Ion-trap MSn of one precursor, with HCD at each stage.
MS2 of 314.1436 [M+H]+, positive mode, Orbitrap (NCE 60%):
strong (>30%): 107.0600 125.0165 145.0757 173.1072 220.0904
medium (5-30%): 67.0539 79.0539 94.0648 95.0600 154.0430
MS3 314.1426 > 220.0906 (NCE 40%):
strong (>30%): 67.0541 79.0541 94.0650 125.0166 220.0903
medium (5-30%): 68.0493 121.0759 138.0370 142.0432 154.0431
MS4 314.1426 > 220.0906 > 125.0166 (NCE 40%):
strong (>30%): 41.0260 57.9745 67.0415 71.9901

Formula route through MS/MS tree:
C16H20N5S+ -(C5H6N2)-> C11H14N3S+ -(C6H9N)-> C5H5N2S+
Question: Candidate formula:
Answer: C16H19N5S
Question: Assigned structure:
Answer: c1(C2CC2)nnc(N2CCC3CN(c4ccccn4)CC32)s1
